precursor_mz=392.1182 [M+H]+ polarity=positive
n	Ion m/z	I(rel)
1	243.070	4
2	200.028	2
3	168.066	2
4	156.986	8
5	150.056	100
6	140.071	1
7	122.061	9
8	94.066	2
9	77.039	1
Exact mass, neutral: 391.1099. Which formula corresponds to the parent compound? C19H19ClFN3O3. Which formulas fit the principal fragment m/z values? 243.070 C11H13ClFN2O+; 156.986 C7H3ClFO+. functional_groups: amide, benzene ring, pyridine, piperazine, aryl fluoride, aryl chloride. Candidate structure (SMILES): CCc1c[nH]c(=O)c(C(=O)N2CCN(C(=O)c3c(F)cccc3Cl)CC2)c1. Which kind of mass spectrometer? Bruker timsTOF Pro 2. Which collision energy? 40 eV. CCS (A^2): 189.5.
